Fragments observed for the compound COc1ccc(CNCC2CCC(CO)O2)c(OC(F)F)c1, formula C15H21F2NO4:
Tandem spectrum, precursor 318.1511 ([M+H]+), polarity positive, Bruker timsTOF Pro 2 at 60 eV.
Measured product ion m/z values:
[77.039]=9;
[91.055]=38;
[95.030]=16;
[96.037]=51;
[109.045]=49;
[109.065]=13;
[137.060]=57;
[139.056]=100
CCS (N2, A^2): 170.1
